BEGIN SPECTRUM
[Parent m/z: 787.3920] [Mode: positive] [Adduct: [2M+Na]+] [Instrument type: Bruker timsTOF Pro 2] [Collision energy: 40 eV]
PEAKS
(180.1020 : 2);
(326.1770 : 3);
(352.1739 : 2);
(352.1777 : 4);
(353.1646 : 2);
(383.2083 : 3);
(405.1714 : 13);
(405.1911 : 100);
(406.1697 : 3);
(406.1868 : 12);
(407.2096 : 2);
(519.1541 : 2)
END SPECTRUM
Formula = C21H26N4O3
Rdbe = 11
Groups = urea; benzene ring; piperidine
Smiles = O(c1ccccc1)c1cccc(CNC(=O)N2CCC(NC(=O)NC)CC2)c1
